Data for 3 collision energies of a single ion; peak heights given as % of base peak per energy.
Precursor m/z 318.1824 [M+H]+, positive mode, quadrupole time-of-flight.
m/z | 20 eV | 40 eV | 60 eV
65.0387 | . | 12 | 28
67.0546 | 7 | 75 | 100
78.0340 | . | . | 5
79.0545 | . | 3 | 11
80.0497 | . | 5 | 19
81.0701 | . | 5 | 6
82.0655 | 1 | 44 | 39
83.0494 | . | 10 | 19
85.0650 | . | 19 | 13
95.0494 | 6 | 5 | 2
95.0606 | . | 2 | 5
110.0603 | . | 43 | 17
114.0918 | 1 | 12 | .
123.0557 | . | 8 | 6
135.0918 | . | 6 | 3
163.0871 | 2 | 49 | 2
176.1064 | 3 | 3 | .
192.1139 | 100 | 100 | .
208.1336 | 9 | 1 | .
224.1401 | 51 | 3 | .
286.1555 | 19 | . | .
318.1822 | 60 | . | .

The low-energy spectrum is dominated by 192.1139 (C10H14N3O+), the high-energy spectrum by 67.0546 (C5H7+).
1. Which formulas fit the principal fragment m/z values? 286.1555 C16H20N3O2+, 224.1401 C11H18N3O2+, 192.1139 C10H14N3O+, 163.0871 C9H11N2O+, 114.0918 C6H12NO+, 110.0603 C6H8NO+, 85.0650 C5H9O+, 83.0494 C5H7O+
2. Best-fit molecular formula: C17H23N3O3
3. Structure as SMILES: COC1(c2nc(C3CC3)no2)CCN(C(=O)C2CC=CC2)CC1
4. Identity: 1-(cyclopent-3-ene-1-carbonyl)-4-(3-cyclopropyl-1,2,4-oxadiazol-5-yl)-4-methoxypiperidine
